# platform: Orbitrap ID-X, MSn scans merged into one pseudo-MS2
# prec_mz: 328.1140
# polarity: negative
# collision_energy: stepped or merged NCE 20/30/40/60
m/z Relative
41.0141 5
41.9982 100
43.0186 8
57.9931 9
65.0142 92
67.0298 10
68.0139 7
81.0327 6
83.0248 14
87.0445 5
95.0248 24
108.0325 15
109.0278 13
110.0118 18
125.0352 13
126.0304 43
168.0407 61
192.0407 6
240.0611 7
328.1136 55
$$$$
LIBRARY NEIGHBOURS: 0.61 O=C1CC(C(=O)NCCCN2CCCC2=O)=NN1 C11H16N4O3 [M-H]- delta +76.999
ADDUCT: [M-H]-
FORMULA: C13H19N3O7
CLASS: Nucleosides, nucleotides, and analogues / Pyrimidine nucleosides
SMILES: CC(C)C(=O)OCC1OC(n2ccc(NO)nc2=O)C(O)C1O
